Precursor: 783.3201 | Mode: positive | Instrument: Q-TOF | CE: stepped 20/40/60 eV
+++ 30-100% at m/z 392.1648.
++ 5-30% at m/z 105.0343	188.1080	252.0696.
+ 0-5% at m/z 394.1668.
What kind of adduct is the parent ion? [2M+H]+
Candidate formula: C19H25N3O4S
Fragment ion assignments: 252.0696 C12H14NO3S+; 188.1080 C12H14NO+; 105.0343 C7H5O+
Are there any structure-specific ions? 105.0343 = benzoyl
Which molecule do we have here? 1-benzoyl-N-{[3-(propan-2-yl)-1,2-oxazol-5-yl]methyl}piperidine-3-sulfonamide
What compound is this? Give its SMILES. CC(C)c1cc(CNS(=O)(=O)C2CCCN(C(=O)c3ccccc3)C2)on1
